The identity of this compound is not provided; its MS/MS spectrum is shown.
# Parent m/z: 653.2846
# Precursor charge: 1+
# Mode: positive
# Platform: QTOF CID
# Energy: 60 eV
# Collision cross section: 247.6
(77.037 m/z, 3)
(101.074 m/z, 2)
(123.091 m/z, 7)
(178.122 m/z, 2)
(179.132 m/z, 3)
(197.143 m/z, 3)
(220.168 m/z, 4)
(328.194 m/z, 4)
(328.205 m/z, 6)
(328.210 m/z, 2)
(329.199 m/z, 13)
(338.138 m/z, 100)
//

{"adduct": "[2M+Na]+", "precursor_ion": "C36H42N2NaO8+", "formula": "C18H21NO4", "groups": "amide, alcohol, benzene ring, furan", "smiles": "Cc1oc2ccccc2c1C(=O)NC1CC(O)C12CCOCC2"}
